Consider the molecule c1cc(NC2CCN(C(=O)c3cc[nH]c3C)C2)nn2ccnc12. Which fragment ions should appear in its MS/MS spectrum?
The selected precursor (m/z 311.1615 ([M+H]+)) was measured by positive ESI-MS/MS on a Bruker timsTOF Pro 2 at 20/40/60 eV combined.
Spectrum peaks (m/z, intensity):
M/Z: 78.035; 80.050; 96.045; 108.045; 120.057; 135.067; 175.098; 177.103; 187.098; 204.125; 230.105; 311.163
Abundance: 4; 4; 10; 83; 7; 31; 3; 4; 3; 52; 3; 100
assignment: C5H4N+; C5H6N+; C5H6NO+; C6H6NO+; C6H6N3+; C6H7N4+; C9H11N4+; C10H13N2O+; C10H11N4+; C10H14N5+; C11H12N5O+; C16H19N6O+
